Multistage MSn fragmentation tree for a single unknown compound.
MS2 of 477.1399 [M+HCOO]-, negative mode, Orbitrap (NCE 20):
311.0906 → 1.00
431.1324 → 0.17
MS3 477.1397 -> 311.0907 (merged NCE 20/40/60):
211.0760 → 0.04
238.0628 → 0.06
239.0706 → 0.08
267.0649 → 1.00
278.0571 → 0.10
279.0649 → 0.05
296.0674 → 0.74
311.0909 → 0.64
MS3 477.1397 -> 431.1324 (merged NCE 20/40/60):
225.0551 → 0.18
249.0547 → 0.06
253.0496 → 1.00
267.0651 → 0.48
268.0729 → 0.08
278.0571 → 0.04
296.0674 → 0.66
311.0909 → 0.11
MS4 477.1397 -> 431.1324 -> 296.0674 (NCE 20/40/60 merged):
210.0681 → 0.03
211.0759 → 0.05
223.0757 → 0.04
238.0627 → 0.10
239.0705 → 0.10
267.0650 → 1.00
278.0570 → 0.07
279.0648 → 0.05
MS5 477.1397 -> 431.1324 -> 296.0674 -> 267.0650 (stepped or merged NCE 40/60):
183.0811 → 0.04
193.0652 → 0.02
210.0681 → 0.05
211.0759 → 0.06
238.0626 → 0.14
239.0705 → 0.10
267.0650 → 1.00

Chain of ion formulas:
C23H25O11- -(C5H10O6)-> C18H15O5-
C23H25O11- -(CH2O2)-> C22H23O9- -(C5H11O4)-> C17H12O5- -(CHO)-> C16H11O4-
Q: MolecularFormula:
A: C22H24O9
Q: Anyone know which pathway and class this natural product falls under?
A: Polyketides > Polycyclic aromatic polyketides
Q: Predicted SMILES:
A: COc1c(O)ccc2c1C(=O)c1c(O)cc(C)cc1C2C1OC(CO)C(O)C(O)C1O
Q: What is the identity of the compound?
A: Homonataloin B
Q: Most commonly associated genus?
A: Aloe
